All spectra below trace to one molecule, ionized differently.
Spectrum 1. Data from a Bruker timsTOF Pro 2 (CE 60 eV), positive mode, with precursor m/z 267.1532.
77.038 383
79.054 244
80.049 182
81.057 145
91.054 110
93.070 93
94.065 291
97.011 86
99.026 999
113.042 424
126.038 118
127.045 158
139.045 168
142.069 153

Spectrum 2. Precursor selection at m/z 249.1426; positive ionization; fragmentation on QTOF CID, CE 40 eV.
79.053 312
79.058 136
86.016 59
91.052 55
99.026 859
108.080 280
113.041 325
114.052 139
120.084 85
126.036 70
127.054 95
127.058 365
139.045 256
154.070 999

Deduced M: 266.1459 from 267.1532 as [M+H]+, 266.1459 from 249.1426 as [M+H-H2O]+.
{"formula": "C14H22N2OS", "fragments": "from the [M+H]+ precursor, 139.045 C7H9NS+; 94.065 C6H8N+; 80.049 C5H6N+; 79.054 C6H7+; 77.038 C6H5+", "smiles": "CC(C)(C)c1csc(CN2CC(O)(C3CC3)C2)n1"}
